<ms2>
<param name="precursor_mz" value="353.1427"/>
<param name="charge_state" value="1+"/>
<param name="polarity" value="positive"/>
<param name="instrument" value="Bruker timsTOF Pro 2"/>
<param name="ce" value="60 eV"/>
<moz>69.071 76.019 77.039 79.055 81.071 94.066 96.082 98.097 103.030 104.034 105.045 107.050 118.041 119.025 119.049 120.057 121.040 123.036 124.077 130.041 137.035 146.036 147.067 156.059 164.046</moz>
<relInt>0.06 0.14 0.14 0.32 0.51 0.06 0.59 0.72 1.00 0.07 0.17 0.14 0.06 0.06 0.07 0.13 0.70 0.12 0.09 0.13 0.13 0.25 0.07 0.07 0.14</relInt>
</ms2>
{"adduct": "[M+H]+", "neutral_mass": "352.1347", "candidate_formulas": "C16H18F2N4O3 (+2.1 ppm), C15H22F2O7 (+5.9 ppm), C12H14F2N10O (+9.7 ppm); 77 CHNOPSFCl formulas within 10 ppm", "formula": "C16H18F2N4O3", "fragments": "137.035 C6H5N2O2+; 107.050 C7H7O+; 98.097 C6H12N+; 96.082 C6H10N+; 81.071 C6H9+; 77.039 C6H5+; 69.071 C5H9+", "smiles": "c1(-c2noc(C(NC(C)=O)C3CCCC3)n2)ccnc(OC(F)F)c1"}
